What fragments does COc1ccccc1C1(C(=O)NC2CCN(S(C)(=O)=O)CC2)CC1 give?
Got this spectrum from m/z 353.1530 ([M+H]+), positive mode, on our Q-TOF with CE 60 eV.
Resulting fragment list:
strong (>30%): 91.0548 [C7H7+]
medium (5-30%): 104.0622 [C8H8+] 107.0496 [C7H7O+] 115.0547 [C9H7+] 117.0705 [C9H9+] 119.0862 [C9H11+] 131.0497 [C9H7O+] 132.0575 [C9H8O+] 147.0811 [C10H11O+]
weak (<5%): 77.0391 [C6H5+] 84.0812 [C5H10N+] 103.0547 [C8H7+] 127.0546 [C10H7+] 128.0623 [C10H8+] 129.0696 [C10H9+]
